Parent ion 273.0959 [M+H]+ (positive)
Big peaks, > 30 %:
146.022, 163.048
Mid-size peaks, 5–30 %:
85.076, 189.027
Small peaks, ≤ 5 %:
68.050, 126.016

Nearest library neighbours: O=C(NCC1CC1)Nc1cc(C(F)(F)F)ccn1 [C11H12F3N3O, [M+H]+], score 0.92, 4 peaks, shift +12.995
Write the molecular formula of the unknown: C11H11F3N4O
Which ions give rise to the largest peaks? 189.027 C7H4F3N2O+; 163.048 C6H6F3N2+; 146.022 C6H3F3N+; 85.076 C4H9N2+; 68.050 C4H6N+
Functional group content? nitrile, urea, pyridine, trifluoromethyl
SMILES: N#CCCCNC(=O)Nc1cc(C(F)(F)F)ccn1
Compound: 3-(3-cyanopropyl)-1-[4-(trifluoromethyl)pyridin-2-yl]urea
Which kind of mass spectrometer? Bruker timsTOF Pro 2
CE: 40 eV
CCS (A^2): 155.3
